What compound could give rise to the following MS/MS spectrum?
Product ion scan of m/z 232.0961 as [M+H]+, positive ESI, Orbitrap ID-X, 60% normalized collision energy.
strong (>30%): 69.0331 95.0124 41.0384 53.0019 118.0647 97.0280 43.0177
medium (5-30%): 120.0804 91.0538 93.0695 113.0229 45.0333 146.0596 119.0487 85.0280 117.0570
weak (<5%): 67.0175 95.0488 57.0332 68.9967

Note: [M+H]+ assumed; M = 232.0961 - 1.0073 = 231.0888 Da.
Against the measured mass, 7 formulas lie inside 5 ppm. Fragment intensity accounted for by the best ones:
C8H14ClN5O +0.6 ppm, 61%
C7H14N5O2P +1.4 ppm, 97%
C13H13NO3 -3.1 ppm, 100%
C6H10FN7O2 +3.6 ppm, 97%
The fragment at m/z 113.0229 argues against C7H14N5O2P, since only C13H13NO3 gives a fit, namely C5H5O3+.
Highest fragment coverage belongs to C13H13NO3, which deviates by -3.1 ppm and has RDBE 8.
Which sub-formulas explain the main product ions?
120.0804 C8H10N+, loss of C5H4O3
118.0647 C8H8N+, loss of C5H6O3
97.0280 C5H5O2+, loss of C8H9NO
95.0124 C5H3O2+, loss of C8H11NO
91.0538 C7H7+, loss of C6H7NO3; benzyl/tropylium
69.0331 C4H5O+, loss of C9H9NO2
53.0019 C3HO+, loss of C10H13NO2
43.0177 C2H3O+, loss of C11H11NO2
41.0384 C3H5+, loss of C10H9NO3
Observed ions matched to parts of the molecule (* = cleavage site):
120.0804 *N1Cc2ccccc2C1
118.0647 *N1Cc2ccccc2C1
97.0280 *C(=O)C1(C(*)=O)CC1
95.0124 *C(=O)C1(C(*)=O)CC1
Final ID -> O=C(O)C1(C(=O)N2Cc3ccccc3C2)CC1 | C13H13NO3
